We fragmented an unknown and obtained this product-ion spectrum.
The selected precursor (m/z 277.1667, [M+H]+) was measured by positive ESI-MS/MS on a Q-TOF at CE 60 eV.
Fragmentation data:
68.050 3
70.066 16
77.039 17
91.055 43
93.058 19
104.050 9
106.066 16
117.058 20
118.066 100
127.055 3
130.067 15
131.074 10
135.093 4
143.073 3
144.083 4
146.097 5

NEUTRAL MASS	276.1586
PRECURSOR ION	C14H21N4O2+
FRAGMENTS	118.066 C8H8N+; 117.058 C8H7N+; 91.055 C7H7+
DIAGNOSTIC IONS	77.039 = phenyl; 70.066 = pyrrolinium (proline/pyrrolidine immonium)
FORMULA	C14H20N4O2
RDBE	7
GROUPS	amide; aniline nitrogen; urea; benzene ring; pyrrolidine
NAME	{1-oxo-1-[3-(phenylamino)pyrrolidin-1-yl]propan-2-yl}urea
SMILES	CC(NC(N)=O)C(=O)N1CCC(Nc2ccccc2)C1
